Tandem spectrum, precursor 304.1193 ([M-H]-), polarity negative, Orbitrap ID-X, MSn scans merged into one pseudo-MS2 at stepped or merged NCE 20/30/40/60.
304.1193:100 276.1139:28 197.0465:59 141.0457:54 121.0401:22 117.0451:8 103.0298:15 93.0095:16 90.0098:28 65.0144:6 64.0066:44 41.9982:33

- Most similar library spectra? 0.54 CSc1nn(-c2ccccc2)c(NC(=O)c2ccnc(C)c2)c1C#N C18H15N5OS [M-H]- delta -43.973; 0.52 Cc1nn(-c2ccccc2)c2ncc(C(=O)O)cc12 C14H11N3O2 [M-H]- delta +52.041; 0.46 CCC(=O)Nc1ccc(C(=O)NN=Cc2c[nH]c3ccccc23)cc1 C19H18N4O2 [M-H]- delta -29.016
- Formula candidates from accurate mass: C7H21F2N7S2 (-0.7 ppm), C12H15F4N5 (+0.7 ppm), C16H19NO5 (+0.8 ppm), C14H21F2NO2S (+1.5 ppm), C17H15N5O (-3.6 ppm); 15 CHNOPSFCl formulas within 5 ppm
- Which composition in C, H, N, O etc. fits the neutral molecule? C17H15N5O
- Structural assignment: Cc1cn(-c2ccccc2)nc1C=NNC(=O)c1ccncc1
- Name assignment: N'-[(4-methyl-1-phenyl-1H-pyrazol-3-yl)methylene]isonicotinohydrazide
